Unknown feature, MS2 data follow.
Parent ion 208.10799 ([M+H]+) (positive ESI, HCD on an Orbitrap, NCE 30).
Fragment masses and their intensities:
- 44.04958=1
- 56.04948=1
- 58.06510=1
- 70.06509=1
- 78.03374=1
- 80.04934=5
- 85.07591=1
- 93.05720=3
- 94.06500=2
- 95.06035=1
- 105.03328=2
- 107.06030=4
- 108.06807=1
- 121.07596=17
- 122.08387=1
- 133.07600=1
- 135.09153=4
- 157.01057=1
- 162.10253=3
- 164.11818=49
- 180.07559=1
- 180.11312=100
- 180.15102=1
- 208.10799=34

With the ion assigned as [M+H]+, the free molecule has mass 208.10799 - 1.0073 = 207.1007.
A 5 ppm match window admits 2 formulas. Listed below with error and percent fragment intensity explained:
C10H13N3O2 -0.3 ppm, 99%
C5H14ClN7 +3.8 ppm, 2%
Flag: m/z 180.11312 has no C5H14ClN7-derived formula; C10H13N3O2 gives C9H14N3O+.
The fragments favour C10H13N3O2 (-0.3 ppm; RDBE 6).
Subformula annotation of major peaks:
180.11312 C9H14N3O+, loss of carbon monoxide (CO)
164.11818 C9H14N3+, loss of carbon dioxide (CO2)
162.10253 C9H12N3+, loss of formic acid (or H2O + CO) (CH2O2)
135.09153 C8H11N2+, loss of C2H3NO2
121.07596 C7H9N2+, loss of C3H5NO2
107.06030 C6H7N2+, loss of C4H7NO2
80.04934 C5H6N+, loss of C5H8N2O2
Fragmentation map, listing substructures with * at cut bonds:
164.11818 *c1cc(N2CCNCC2)ccn1
162.10253 *c1cc(N2CCNCC2)ccn1
80.04934 *c1ccnc(*)c1
What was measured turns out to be O=C(O)c1cc(N2CCNCC2)ccn1, i.e. C10H13N3O2.
